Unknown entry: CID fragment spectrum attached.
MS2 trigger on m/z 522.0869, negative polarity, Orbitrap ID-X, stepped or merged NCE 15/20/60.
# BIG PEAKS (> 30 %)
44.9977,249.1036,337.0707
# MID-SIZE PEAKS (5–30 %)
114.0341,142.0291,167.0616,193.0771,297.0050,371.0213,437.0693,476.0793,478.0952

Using [M+HCOO]-, the arithmetic 522.0869 - 44.9982 gives 477.0887 Da for M.
A 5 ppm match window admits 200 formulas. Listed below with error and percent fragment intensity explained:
C21H16ClN9OS 0.0 ppm, 100%
C20H16N9O2PS +0.4 ppm, 100%
C18H19N7O5S2 -0.4 ppm, 100%
C21H15F4N5O2S +0.9 ppm, 98%
Fragment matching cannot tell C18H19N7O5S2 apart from C21H15F4N5O2S; the correct formula is C21H15F4N5O2S (+0.9 ppm, RDBE 15).
So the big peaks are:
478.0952 C21H16F4N5O2S-, loss of CO2
476.0793 C21H14F4N5O2S-, loss of formic acid from the adduct (CH2O2)
193.0771 C13H9N2-, loss of C9H7F4N3O4S
Final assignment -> apalutamide, C21H15F4N5O2S, CNC(=O)c1ccc(N2C(=S)N(c3cnc(C#N)c(C(F)(F)F)c3)C(=O)C23CCC3)cc1F
Structural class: Azolidines / Imidazolidines
